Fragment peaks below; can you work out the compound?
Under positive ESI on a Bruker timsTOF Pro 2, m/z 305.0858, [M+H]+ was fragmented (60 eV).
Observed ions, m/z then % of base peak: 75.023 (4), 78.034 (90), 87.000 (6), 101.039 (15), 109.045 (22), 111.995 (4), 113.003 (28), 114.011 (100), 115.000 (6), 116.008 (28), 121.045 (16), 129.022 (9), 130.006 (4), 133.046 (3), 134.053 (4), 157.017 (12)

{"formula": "C16H14ClFN2O", "smiles": "O=C(NCC1(c2ccc(F)cc2)CC1)c1ccncc1Cl"}
